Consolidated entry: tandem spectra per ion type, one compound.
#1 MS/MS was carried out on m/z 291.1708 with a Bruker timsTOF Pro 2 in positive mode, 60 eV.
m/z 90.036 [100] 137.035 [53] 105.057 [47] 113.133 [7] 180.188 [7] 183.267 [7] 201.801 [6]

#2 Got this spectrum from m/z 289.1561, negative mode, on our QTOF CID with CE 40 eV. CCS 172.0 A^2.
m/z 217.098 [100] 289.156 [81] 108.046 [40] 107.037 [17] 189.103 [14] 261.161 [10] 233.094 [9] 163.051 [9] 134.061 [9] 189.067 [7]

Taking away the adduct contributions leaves 290.1635 from 291.1708 as [M+H]+; 290.1634 from 289.1561 as [M-H]-.
Question: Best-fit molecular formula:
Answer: C16H22N2O3
Question: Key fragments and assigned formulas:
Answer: from the [M-H]- precursor, 261.161 C15H21N2O2-, 217.098 C12H13N2O2-, 189.103 C11H13N2O-, 108.046 C6H6NO-, 107.037 C6H5NO-
Question: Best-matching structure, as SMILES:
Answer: Cc1cc(C(=O)N2CCCC(OCC3CC3)C2)cc(O)n1
